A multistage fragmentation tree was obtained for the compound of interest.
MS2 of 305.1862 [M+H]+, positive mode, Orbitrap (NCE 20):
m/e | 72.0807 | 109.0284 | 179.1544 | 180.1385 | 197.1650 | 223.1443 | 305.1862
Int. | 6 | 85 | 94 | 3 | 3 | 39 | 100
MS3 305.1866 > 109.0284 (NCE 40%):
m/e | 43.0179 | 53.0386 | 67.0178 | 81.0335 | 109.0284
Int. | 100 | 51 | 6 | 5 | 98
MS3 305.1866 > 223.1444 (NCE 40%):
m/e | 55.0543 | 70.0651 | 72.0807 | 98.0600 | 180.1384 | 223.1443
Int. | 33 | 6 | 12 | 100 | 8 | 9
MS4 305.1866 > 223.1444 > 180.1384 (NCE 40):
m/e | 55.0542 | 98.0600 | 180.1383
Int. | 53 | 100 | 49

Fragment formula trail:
C17H25N2O3+ -(C11H20N2O)-> C6H5O2+
C17H25N2O3+ -(C5H6O)-> C12H19N2O2+ -(CHNO)-> C11H18NO+
{"formula": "C17H24N2O3", "smiles": "Cc1occc1C(=O)N1CCC(CC(=O)N2CCCC2)CC1"}
